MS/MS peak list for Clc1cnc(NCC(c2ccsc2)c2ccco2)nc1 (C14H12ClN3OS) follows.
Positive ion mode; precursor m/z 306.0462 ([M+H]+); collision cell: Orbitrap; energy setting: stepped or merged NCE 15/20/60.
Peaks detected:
1) 97.0103 : 3
2) 107.0474 : 5
3) 109.0103 : 4
4) 115.0053 : 8
5) 115.0539 : 10
6) 130.0164 : 6
7) 131.0002 : 4
8) 134.0180 : 4
9) 142.0164 : 100
10) 149.0418 : 6
11) 165.0368 : 6
12) 177.0368 : 36
13) 238.0202 : 8
14) 306.0451 : 9
